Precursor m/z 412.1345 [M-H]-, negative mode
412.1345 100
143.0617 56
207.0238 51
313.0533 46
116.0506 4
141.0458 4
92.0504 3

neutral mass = 413.1409
formula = C21H23N3O4S
precursor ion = C21H22N3O4S-
smiles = O=S(=O)(Nc1ccc(OCC2CCOCC2)cc1)c1cnn(-c2ccccc2)c1
instrument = Bruker timsTOF Pro 2
collision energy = stepped 20/40/60 eV
ccs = 207.9
